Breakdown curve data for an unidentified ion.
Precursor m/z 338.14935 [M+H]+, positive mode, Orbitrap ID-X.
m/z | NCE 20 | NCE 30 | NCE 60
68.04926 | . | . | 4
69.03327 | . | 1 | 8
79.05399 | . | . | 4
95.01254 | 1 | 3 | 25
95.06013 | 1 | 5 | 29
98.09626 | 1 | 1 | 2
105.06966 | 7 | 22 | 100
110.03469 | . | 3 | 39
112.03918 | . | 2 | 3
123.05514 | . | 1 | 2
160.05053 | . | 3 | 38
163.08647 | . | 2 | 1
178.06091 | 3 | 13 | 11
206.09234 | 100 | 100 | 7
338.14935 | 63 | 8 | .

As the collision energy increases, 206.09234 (C10H12N3O2+) gives way to 105.06966 (C8H9+) as the dominant ion.
1. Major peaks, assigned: 206.09234 C10H12N3O2+; 178.06091 C8H8N3O2+; 160.05053 C8H6N3O+; 105.06966 C8H9+; 95.06013 C5H7N2+
2. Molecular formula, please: C19H19N3O3
3. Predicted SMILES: Cc1ccccc1CC(=O)N1CCC(c2noc(-c3ccco3)n2)C1
